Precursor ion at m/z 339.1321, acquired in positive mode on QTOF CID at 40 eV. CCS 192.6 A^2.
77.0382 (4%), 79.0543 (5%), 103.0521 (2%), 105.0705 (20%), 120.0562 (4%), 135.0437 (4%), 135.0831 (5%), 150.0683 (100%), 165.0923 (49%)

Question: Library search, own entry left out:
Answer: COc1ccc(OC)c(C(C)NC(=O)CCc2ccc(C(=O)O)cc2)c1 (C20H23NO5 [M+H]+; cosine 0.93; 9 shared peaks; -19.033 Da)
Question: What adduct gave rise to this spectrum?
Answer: [M+Na]+
Question: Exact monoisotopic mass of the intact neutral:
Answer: 316.1423
Question: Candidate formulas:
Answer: C17H26ClFS (+0.3 ppm), C17H20N2O4 (+1.8 ppm), C17H21ClN4 (-8.2 ppm); 46 CHNOPSFCl formulas within 10 ppm
Question: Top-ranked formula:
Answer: C17H20N2O4
Question: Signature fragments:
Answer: 77.0382 = phenyl
Question: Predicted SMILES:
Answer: COc1ccc(OC)c(C(C)NC(=O)c2cc(C3CC3)on2)c1
